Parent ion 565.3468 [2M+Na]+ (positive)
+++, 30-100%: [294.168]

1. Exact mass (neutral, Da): 271.1784
2. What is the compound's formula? C14H25NO4
3. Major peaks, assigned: 294.168 C14H25NNaO4+
4. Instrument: Bruker timsTOF Pro 2
5. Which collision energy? 40 eV
6. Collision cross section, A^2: 245.2
